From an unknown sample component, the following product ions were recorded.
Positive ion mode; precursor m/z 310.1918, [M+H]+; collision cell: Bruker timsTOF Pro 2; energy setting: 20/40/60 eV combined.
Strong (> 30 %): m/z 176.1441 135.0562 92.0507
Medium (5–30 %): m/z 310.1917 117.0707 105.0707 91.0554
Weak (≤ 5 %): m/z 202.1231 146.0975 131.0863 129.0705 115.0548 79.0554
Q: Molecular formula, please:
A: C19H23N3O
Q: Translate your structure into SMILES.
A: O=C(NCc1ccccn1)N1CCCC(c2ccccc2)CC1
